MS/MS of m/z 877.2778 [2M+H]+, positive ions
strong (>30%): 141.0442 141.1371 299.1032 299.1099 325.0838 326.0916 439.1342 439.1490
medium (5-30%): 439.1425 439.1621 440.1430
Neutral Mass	438.1338
Formula	C19H24Cl2N6O2
Rdbe	10
Smiles	O=C(NCc1n[nH]c(=O)[nH]1)N1CCCC2(CCN(Cc3ccc(Cl)c(Cl)c3)C2)C1
Instrument	Bruker timsTOF Pro 2
Collision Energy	60 eV
Ccs	268.3
